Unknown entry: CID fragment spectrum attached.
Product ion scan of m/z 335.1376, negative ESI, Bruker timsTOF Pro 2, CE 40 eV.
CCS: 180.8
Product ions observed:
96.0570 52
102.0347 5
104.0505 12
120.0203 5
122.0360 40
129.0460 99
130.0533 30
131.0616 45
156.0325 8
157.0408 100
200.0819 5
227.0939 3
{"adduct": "[M-H]-", "formula": "C16H16N8O", "smiles": "Cc1cc(NC(=O)Cc2ccc(-n3cnnn3)cc2)n(CCC#N)n1", "name": "N-[1-(2-cyanoethyl)-3-methyl-1H-pyrazol-5-yl]-2-[4-(1H-1,2,3,4-tetrazol-1-yl)phenyl]acetamide"}
